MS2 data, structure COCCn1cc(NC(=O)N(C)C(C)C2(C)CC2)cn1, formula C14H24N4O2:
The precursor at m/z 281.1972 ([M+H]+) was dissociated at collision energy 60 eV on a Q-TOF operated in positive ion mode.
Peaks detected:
**> 30 %** 81.045 [C4H5N2+], 109.040 [C5H5N2O+], 136.050 [C6H6N3O+]
**5–30 %** 66.034 [C4H4N+], 69.009 [C2HN2O+], 80.037 [C4H4N2+], 82.029 [C4H4NO+], 83.061 [C4H7N2+], 84.081 [C5H10N+], 93.044 [C5H5N2+], 108.032 [C5H4N2O+], 108.056 [C5H6N3+], 110.034 [C4H4N3O+]
**≤ 5 %** 67.042 [C4H5N+], 70.064 [C4H8N+], 82.039 [C3H4N3+], 83.084 [C6H11+], 95.027, 118.039 [C6H4N3+], 120.020 [C5H2N3O+]
Collision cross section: 173.4
